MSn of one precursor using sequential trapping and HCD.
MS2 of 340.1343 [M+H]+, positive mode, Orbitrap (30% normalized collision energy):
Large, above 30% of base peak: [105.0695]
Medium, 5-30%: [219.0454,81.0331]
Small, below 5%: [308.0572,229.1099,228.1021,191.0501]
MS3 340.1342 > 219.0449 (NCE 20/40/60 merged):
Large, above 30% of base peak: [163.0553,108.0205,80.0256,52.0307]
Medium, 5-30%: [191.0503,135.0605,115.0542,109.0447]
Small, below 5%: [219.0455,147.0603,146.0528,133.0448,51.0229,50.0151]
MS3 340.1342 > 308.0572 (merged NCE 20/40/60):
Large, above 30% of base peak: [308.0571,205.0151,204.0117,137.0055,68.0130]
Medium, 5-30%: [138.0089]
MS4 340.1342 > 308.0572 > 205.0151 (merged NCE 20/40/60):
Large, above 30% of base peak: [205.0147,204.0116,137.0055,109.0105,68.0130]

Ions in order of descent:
C20H19FNO3+ -(C8H11N)-> C12H8FO3+
{"formula": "C20H18FNO3", "smiles": "Cc1ccc(CNC(=O)c2ccc(COc3ccc(F)cc3)o2)cc1"}
